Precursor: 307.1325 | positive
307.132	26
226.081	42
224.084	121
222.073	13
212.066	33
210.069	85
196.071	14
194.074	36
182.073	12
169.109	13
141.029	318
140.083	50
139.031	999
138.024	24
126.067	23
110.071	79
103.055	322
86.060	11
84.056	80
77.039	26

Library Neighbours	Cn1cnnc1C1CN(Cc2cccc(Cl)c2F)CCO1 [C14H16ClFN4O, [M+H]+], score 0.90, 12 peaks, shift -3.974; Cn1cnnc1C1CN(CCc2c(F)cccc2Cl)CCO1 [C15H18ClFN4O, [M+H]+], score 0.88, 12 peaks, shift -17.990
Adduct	[M+H]+
Neutral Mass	306.1247
Formula	C15H19ClN4O
Precursor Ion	C15H20ClN4O+
Fragments	224.084 C12H15ClNO+; 139.031 C8H8Cl+; 103.055 C8H7+
Diagnostic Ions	77.039 = phenyl
Smiles	C(CN1CCOC(c2nncn2C)C1)c1ccccc1Cl
Name	4-[2-(2-chlorophenyl)ethyl]-2-(4-methyl-4H-1,2,4-triazol-3-yl)morpholine
Instrument	Bruker timsTOF Pro 2
Collision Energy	40 eV
Ccs	163.7
